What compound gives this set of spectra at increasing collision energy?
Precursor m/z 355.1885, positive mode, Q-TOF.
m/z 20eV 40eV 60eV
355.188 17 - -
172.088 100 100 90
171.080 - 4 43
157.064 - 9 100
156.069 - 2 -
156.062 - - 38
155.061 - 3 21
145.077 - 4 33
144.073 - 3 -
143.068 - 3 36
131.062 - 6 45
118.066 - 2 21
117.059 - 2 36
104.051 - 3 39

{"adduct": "[M+H]+", "formula": "C18H22N6O2", "smiles": "Cc1noc(C2CN(Cc3cn(C)nc3-c3ccncc3)CC(C)O2)n1"}
